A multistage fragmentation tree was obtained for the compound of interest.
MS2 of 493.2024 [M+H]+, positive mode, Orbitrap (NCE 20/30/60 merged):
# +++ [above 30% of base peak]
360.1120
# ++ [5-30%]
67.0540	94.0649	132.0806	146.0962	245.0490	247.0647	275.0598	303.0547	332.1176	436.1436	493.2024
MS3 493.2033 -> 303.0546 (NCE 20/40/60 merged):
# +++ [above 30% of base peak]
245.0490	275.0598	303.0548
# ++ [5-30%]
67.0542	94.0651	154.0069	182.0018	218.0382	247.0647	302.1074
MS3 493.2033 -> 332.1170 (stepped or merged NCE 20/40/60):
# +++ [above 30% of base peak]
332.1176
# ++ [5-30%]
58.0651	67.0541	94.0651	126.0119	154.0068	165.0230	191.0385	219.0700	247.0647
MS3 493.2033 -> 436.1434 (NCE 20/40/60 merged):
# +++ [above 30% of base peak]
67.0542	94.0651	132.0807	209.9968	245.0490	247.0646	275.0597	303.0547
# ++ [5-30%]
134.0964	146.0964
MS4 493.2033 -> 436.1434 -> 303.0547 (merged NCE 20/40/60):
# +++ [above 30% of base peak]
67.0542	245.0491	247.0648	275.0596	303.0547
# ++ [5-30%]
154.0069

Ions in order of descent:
C25H29N6O3S+ -(C12H18N2)-> C13H11N4O3S+
C25H29N6O3S+ -(C10H11NO)-> C15H18N5O2S+
C25H29N6O3S+ -(C3H7N)-> C22H22N5O3S+ -(C9H11N)-> C13H11N4O3S+
1. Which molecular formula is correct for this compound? C25H28N6O3S
2. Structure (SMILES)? O=C(NC1CC1)C1CCCN(c2nc3ncn(CC(=O)N4CCc5ccccc5C4)c(=O)c3s2)C1
